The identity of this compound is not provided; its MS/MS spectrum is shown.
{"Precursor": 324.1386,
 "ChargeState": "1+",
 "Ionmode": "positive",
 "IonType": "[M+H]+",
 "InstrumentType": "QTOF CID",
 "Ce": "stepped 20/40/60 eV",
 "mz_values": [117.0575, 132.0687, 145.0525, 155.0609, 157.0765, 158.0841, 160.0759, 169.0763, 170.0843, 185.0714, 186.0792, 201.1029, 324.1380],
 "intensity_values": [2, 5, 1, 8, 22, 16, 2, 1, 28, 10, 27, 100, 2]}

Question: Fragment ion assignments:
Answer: 201.1029 C12H13N2O+; 186.0792 C11H10N2O+; 157.0765 C10H9N2+
Question: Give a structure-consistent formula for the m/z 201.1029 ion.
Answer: C12H13N2O+
Question: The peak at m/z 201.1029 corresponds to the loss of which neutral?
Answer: C3H9NO2S
Question: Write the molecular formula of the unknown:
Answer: C15H21N3O3S
Question: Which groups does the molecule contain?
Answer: methoxy, sulfonamide, benzene ring, imidazole
Question: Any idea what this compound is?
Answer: N-[(4-methoxyphenyl)(1-methyl-1H-imidazol-2-yl)methyl]propane-1-sulfonamide
Question: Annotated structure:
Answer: CCCS(=O)(=O)NC(c1ccc(OC)cc1)c1nccn1C
